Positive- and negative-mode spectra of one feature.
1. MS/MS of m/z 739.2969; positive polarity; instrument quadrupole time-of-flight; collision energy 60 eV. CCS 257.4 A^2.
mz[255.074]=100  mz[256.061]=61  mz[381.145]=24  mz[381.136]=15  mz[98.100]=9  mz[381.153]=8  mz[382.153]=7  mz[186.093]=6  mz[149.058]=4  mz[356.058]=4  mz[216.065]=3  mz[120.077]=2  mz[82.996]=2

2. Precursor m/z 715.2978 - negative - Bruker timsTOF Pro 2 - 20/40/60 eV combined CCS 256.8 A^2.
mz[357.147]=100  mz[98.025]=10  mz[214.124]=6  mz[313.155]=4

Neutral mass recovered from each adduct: 358.1538 from 739.2969 as [2M+Na]+; 358.1525 from 715.2978 as [2M-H]-.
formula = C19H22N2O5
fragments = from the [2M-H]- precursor, 357.147 C19H21N2O5-; 313.155 C18H21N2O3-; 214.124 C14H16NO-; 98.025 C4H4NO2-
smiles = C1CCCC(NC(=O)c2ccc(CN3C(=O)CCC3=O)cc2)(C(=O)O)C1
